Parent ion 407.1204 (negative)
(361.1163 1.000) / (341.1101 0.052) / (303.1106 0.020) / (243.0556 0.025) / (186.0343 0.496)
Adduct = [M+HCOO]-
Formula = C14H20F2N4O3S
Precursor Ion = C15H21F2N4O5S-
Fragments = 361.1163 C14H19F2N4O3S-; 186.0343 C6H8N3O2S-
Neutral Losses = CH2O2 (formic acid from the adduct) to 361.1163
Groups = amide; morpholine
Smiles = O=C(COc1nsnc1N1CCOCC1)NCC1CCCC1(F)F
Instrument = Bruker timsTOF Pro 2
Collision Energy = 20 eV
Ccs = 190.1
